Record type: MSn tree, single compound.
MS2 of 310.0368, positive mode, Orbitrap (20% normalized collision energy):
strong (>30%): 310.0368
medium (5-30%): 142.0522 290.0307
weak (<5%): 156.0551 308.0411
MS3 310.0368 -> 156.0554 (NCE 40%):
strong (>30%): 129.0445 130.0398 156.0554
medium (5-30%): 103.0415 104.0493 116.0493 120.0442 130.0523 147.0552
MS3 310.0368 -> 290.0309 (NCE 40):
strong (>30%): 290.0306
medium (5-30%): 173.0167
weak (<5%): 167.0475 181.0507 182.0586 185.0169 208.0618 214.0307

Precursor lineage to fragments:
C12H7F3N5S+ -(FH)-> C12H6F2N5S+
Adduct: [M+H]+
Formula: C12H6F3N5S
Smiles: FC(F)(F)c1nnc2sc(-c3c[nH]c4ccccc34)nn12
Name: 3-[3-(trifluoromethyl)[1,2,4]triazolo[3,4-b][1,3,4]thiadiazol-6-yl]-1H-indole
